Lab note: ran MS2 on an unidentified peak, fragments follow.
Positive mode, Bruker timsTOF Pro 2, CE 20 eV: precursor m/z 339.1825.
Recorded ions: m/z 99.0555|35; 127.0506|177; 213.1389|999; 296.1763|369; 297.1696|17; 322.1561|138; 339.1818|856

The [M+H]+ assignment implies a neutral mass of 339.1825 - 1.0073 = 338.1752 Da.
37 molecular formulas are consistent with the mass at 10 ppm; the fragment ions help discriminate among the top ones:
C16H23FN4O3 -0.6 ppm, 99%
C19H22N4O2 +2.8 ppm, 99%
C9H20F2N10O2 +4.0 ppm, 99%
C11H26N6O4S +4.7 ppm, 100%
Equal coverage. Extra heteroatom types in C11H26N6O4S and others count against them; C19H22N4O2 stands (+2.8 ppm, RDBE 11).
Fragment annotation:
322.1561 C19H20N3O2+, loss of ammonia (H3N)
296.1763 C18H22N3O+, loss of isocyanic acid (CHNO)
213.1389 C14H17N2+, loss of C5H6N2O2
127.0506 C5H7N2O2+, loss of C14H16N2
99.0555 C4H7N2O+, loss of C15H16N2O
Fragment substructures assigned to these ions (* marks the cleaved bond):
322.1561 *C(=O)NC1(C(=O)N2CCC(c3ccnc4ccccc34)CC2)CC1
296.1763 *NC1(C(=O)N2CCC(c3ccnc4ccccc34)CC2)CC1
213.1389 *N1CCC(c2ccnc3ccccc23)CC1
127.0506 *C(=O)C1(NC(N)=O)CC1
Pretty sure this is {1-[4-(quinolin-4-yl)piperidine-1-carbonyl]cyclopropyl}urea, C19H22N4O2, SMILES NC(=O)NC1(C(=O)N2CCC(c3ccnc4ccccc34)CC2)CC1.
